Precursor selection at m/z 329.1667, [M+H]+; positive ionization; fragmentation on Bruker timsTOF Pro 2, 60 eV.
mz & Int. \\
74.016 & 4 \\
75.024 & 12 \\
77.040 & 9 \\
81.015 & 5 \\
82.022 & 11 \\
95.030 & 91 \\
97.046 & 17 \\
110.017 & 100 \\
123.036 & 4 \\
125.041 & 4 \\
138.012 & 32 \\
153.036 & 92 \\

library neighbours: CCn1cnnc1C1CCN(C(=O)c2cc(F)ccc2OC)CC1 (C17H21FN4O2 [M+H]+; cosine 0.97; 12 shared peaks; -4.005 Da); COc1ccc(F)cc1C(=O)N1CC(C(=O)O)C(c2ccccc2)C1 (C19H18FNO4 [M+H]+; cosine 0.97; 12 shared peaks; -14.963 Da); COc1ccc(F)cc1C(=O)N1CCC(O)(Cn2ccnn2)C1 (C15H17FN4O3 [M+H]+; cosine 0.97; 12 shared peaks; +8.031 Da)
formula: C19H21FN2O2
smiles: COc1ccc(F)cc1C(=O)N1CC(CN)C(c2ccccc2)C1
